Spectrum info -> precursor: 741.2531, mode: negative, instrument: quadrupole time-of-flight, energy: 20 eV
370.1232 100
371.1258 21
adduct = [2M-H]-
formula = C19H21N3O3S
rdbe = 11
